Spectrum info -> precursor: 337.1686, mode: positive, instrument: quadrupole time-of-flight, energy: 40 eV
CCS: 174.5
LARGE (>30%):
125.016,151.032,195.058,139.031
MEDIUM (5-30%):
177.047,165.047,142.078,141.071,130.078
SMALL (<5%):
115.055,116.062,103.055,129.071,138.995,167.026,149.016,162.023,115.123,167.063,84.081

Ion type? [M+H]+
Anyone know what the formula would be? C18H25ClN2O2
Annotated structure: CNCC1CCN(C(=O)C2(c3ccccc3Cl)CCOCC2)C1
